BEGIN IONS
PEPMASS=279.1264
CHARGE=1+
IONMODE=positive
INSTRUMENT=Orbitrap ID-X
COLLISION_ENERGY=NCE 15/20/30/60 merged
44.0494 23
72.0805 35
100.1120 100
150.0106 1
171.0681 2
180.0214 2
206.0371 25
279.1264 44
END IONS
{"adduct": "[M+H]+", "formula": "C15H19ClN2O", "smiles": "c1(OCCN(CC)CC)ccc(Cl)c2cccnc12"}
